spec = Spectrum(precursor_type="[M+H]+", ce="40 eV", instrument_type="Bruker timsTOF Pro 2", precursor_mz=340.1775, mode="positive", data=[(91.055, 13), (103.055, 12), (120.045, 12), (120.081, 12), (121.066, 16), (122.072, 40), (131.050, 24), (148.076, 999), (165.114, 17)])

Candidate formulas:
C18H21N5O2 (+2.1 ppm), C12H23F2N5O4 (-4.7 ppm), C14H27ClFN3O3 (-6.7 ppm), C15H25N5O2S (-7.9 ppm); 33 CHNOPSFCl formulas within 10 ppm
Neutral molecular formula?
C18H21N5O2
Which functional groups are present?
amide, secondary amine, benzene ring, piperazine, pyrimidine
Identify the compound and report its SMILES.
O=C(C1NCCOc2ccccc21)N1CCN(c2ncccn2)CC1
Assigned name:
5-[4-(pyrimidin-2-yl)piperazine-1-carbonyl]-2,3,4,5-tetrahydro-1,4-benzoxazepine
